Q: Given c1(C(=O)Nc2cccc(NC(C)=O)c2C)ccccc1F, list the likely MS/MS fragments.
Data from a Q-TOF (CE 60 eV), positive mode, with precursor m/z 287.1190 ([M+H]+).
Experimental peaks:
(74.015,97) / (75.023,233) / (77.038,90) /
(79.054,50) / (95.029,999) / (102.034,26) /
(106.065,39) / (107.049,27) / (109.052,60) /
(123.024,753)
Collision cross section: 162.7
